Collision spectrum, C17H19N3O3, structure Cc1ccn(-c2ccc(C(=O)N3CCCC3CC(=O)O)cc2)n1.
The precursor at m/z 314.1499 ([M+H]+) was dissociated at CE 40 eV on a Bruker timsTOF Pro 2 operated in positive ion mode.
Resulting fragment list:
{116.0505, 7%}(C8H6N+) {130.0659, 3%}(C9H8N+) {157.0769, 18%}(C10H9N2+) {185.0718, 100%}(C11H9N2O+)
Collision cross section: 178.6
